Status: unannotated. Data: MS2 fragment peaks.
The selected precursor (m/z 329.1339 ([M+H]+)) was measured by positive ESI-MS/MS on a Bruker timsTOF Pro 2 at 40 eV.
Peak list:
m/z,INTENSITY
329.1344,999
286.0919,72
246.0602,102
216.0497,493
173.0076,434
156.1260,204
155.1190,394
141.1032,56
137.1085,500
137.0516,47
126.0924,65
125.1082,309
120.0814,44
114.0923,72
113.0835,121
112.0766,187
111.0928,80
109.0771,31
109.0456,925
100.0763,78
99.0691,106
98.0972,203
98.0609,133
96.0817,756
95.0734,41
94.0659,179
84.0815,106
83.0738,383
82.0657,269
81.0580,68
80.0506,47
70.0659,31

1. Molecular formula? C15H21FN2O3S
2. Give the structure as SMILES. C1CN(C)CC2C1OCCN2S(=O)(=O)c1cc(F)ccc1C
